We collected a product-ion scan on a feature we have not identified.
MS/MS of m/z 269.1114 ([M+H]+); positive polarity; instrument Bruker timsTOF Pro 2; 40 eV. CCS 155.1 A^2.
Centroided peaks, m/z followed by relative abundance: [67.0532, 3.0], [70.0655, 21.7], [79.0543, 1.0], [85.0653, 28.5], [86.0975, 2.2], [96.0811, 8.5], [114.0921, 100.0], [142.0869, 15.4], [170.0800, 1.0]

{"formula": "C10H15F3N2O3", "groups": "amide; lactam; alcohol; trifluoromethyl", "smiles": "C1(O)CCCCN(CC(=O)NCC(F)(F)F)C1=O"}
